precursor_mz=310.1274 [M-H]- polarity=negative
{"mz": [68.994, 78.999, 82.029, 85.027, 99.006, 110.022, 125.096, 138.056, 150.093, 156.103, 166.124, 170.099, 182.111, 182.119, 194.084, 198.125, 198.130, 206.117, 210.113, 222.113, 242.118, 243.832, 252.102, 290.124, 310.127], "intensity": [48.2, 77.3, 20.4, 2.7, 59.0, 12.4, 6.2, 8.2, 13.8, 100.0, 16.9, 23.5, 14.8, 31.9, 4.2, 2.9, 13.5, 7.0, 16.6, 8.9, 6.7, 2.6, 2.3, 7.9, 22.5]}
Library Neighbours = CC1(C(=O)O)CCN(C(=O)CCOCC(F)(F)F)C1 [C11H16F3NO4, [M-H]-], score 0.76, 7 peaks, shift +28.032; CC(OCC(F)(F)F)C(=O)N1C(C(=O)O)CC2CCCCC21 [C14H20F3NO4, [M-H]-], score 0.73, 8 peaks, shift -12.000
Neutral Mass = 311.1344
Formula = C13H20F3NO4
Fragments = 290.124 C13H18F2NO4-; 206.117 C10H15F3N-; 166.124 C10H16NO-; 156.103 C8H14NO2-; 110.022 C3H3F3N-; 99.006 C2H2F3O-
Smiles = CC(OCC(F)(F)F)C(=O)N1CCCC(CCC(=O)O)C1
Instrument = Bruker timsTOF Pro 2
Collision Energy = 40 eV
Ccs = 186.1
